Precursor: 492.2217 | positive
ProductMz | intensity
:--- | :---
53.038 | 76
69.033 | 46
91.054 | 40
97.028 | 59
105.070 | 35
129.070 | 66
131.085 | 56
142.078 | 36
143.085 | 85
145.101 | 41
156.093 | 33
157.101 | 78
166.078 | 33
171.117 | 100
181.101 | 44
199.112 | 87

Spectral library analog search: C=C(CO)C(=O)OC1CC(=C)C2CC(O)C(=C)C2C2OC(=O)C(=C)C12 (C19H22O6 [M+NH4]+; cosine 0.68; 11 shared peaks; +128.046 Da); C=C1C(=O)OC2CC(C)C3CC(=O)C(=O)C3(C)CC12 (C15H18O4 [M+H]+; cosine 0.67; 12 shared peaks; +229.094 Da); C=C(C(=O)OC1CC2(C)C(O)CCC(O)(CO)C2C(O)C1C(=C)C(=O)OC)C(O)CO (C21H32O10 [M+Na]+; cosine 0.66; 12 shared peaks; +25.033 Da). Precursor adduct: [M+NH4]+. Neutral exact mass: 474.1890. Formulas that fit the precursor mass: C17H34N2O11S (-1.0 ppm), C14H32ClN8O6P (+1.6 ppm), C25H30O9 (-2.3 ppm), C15H30F3N8O2PS (-4.9 ppm); 131 CHNOPSFCl formulas within 5 ppm. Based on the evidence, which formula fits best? C25H30O9. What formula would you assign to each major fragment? 199.112 C14H15O+, 171.117 C13H15+, 157.101 C12H13+, 143.085 C11H11+, 131.085 C10H11+, 129.070 C10H9+, 97.028 C5H5O2+, 53.038 C4H5+. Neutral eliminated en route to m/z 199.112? C11H19NO8. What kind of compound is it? Lipids and lipid-like molecules > Prenol lipids > Terpene lactones. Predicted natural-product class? Terpenoids > Sesquiterpenoids. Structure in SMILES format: C=C1CC(OC(=O)C(=CCO)COC(=O)C(C)=CCO)C2C(=C)C(=O)OC2C2C(C)C(=O)CC12. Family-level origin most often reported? Asteraceae. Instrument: Orbitrap ID-X. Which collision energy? NCE 60.
